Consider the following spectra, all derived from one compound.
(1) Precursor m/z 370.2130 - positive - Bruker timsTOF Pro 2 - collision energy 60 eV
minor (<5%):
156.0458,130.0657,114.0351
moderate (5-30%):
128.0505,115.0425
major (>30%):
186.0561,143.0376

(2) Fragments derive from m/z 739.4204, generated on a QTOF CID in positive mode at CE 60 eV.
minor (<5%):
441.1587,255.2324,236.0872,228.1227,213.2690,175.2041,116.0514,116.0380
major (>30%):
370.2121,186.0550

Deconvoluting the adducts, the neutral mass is 369.2057 from 370.2130 as [M+H]+, 369.2066 from 739.4204 as [2M+H]+.
{"formula": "C21H27N3O3", "fragments": "from the [M+H]+ precursor, 186.0561 C11H8NO2+, 143.0376 C9H5NO+, 130.0657 C9H8N+, 128.0505 C9H6N+, 115.0425 C8H5N+", "smiles": "COc1cnc2ccccc2c1C(=O)N1CCC(N2CCCOCC2)CC1"}
